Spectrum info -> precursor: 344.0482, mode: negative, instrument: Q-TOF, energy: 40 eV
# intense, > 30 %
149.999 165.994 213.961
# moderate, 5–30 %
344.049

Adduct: [M-H]-
Neutral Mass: 345.0550
Formula: C13H16ClN3O4S
Groups: alcohol, sulfonamide, pyridine, aryl chloride
Smiles: CN(C1(CO)CCOC1)S(=O)(=O)c1c[nH]c2ncc(Cl)cc12
